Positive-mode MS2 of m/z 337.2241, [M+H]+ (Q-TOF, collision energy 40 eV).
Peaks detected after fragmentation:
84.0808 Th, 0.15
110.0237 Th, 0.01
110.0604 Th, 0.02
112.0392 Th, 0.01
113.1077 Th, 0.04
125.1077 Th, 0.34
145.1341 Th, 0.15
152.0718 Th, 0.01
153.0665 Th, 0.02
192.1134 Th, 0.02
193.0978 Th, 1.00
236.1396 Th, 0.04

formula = C17H28N4O3
smiles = COCCN1CCN(C(=O)c2c(C)nc(C(C)(C)C)[nH]c2=O)CC1
